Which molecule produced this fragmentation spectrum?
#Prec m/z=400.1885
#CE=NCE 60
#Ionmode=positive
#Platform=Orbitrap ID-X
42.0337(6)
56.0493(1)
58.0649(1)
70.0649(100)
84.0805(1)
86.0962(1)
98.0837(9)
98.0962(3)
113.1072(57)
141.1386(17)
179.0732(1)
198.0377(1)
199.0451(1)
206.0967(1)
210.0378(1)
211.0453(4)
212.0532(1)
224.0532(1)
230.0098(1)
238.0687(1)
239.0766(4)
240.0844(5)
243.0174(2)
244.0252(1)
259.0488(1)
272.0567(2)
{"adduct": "[M+H]+", "formula": "C22H29N3S2", "smiles": "CCSc1ccc2c(c1)N(CCCN1CCN(C)CC1)c1ccccc1S2", "name": "thiethylperazine"}
